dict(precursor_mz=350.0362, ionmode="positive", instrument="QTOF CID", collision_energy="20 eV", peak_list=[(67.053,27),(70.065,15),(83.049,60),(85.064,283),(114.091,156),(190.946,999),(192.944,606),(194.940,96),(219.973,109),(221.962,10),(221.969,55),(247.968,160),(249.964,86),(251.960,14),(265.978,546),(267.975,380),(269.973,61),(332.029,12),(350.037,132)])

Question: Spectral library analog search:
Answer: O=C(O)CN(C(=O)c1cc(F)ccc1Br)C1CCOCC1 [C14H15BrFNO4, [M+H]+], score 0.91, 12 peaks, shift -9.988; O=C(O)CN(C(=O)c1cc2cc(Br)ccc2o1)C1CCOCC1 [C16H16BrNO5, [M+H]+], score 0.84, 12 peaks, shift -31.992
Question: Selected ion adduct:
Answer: [M+H]+
Question: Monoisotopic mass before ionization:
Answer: 349.0284
Question: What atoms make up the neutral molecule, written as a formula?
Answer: C14H14Cl2FNO4
Question: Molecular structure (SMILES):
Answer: O=C(O)CN(C(=O)c1cc(F)c(Cl)cc1Cl)C1CCOCC1
